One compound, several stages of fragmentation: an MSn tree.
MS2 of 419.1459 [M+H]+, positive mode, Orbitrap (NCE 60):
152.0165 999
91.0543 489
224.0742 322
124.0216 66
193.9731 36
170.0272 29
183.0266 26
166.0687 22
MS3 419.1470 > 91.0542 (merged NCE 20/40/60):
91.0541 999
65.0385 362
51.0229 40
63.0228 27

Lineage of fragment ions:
C21H27N2O3S2+ -(C14H20N2O3S2)-> C7H7+
FORMULA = C21H26N2O3S2
SMILES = CCOC(=O)c1c(NC(=S)NCc2ccccc2)sc2c1CC(C)(CC)OC2
